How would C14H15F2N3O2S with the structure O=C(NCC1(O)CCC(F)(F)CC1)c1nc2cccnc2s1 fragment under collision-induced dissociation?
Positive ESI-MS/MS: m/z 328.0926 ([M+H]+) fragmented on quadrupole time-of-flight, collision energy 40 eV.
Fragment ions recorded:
1) 91.055=3
2) 103.029=16
3) 111.061=9
4) 131.067=2
5) 137.017=100
6) 138.016=3
7) 139.014=2
8) 153.011=2
9) 328.092=2
Collision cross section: 181.6
